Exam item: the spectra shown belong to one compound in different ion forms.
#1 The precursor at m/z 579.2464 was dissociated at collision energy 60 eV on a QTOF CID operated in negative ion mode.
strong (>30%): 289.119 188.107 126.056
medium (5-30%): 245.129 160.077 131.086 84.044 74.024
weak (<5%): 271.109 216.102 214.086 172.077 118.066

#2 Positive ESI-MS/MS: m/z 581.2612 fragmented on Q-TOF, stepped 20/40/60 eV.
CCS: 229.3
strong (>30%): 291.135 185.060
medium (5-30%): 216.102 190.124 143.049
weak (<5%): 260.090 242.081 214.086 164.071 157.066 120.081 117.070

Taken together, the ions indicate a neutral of 290.1268 from 579.2464 as [2M-H]-; 290.1270 from 581.2612 as [2M+H]+.
Deduce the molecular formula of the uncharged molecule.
C15H18N2O4
Exercise: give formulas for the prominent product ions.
from the [2M-H]- precursor, 289.119 C15H17N2O4-, 188.107 C12H14NO-, 126.056 C6H8NO2-, 84.044 C4H6NO-, 74.024 C2H4NO2-
Canonical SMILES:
c1ccccc1C1C(C(=O)NCC(=O)O)CCC(=O)N1C
